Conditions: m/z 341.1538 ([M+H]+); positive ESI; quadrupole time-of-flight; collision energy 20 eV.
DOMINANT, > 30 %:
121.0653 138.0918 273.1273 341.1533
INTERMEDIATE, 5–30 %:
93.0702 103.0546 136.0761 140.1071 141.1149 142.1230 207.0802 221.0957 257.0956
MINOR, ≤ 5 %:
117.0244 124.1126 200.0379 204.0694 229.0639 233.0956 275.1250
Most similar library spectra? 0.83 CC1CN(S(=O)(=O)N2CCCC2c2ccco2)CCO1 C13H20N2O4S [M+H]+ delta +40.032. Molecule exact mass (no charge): 340.1457. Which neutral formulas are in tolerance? C16H24N2O4S (+2.5 ppm), C14H27ClFN2O2P (-5.1 ppm), C16H27ClF2OS (+7.7 ppm); 59 CHNOPSFCl formulas within 10 ppm. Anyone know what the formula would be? C16H24N2O4S. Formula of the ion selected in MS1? C16H25N2O4S+. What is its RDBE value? 6. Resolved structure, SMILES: O=S(=O)(N1CCCC1c1ccco1)N1CCCOC2CCCC21.
